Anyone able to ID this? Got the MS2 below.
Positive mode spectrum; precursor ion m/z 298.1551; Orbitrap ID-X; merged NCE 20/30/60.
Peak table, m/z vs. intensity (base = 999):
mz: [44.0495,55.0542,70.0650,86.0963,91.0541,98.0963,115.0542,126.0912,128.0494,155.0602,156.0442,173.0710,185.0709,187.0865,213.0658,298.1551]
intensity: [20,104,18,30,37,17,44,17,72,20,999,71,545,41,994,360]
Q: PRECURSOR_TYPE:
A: [M+H]+
Q: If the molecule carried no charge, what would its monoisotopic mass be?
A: 297.1477
Q: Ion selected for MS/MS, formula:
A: C17H20N3O2+
Q: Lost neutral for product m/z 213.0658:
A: C5H11N
Q: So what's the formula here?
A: C17H19N3O2
Q: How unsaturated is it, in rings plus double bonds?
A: 10
Q: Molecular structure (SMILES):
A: CN(CC1CC1)C(=O)Cn1ccc(-c2ccccc2)nc1=O
